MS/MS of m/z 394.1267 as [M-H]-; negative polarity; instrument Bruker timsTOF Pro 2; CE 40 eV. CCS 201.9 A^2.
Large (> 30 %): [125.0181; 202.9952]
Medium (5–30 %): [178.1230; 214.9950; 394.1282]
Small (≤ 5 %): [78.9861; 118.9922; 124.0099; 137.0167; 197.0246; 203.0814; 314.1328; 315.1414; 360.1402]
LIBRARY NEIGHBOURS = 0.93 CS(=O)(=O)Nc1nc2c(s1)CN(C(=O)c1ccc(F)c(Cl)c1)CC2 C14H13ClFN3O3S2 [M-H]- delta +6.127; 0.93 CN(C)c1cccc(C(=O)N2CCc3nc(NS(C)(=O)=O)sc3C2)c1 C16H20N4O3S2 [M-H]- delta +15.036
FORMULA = C18H25N3O3S2
PRECURSOR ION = C18H24N3O3S2-
FRAGMENTS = 315.1414 C17H21N3OS-, 214.9950 C7H7N2O2S2-, 202.9952 C6H7N2O2S2-, 178.1230 C11H16NO-, 125.0181 C5H5N2S-
SMILES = CS(=O)(=O)Nc1nc2c(s1)CN(C(=O)C13CC4CC(CC(C4)C1)C3)CC2
NAME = N-[5-(adamantane-1-carbonyl)-4H,5H,6H,7H-[1,3]thiazolo[5,4-c]pyridin-2-yl]methanesulfonamide
